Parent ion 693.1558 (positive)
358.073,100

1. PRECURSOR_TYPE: [2M+Na]+
2. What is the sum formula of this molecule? C16H17NO5S
3. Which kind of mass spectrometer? Bruker timsTOF Pro 2
4. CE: 20 eV
5. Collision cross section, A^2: 251.3
